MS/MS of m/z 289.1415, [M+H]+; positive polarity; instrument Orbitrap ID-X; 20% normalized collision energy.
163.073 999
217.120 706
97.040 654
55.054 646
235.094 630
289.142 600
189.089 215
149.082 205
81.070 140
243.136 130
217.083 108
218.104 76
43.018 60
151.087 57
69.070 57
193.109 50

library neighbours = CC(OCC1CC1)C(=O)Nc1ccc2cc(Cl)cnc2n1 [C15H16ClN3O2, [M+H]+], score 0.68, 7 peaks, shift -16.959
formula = C13H16N6O2
precursor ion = C13H17N6O2+
fragments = 217.120 C10H13N6+; 163.073 C6H7N6+; 55.054 C4H7+
smiles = CC(OCC1CC1)C(=O)Nc1ncnn1-c1ncccn1
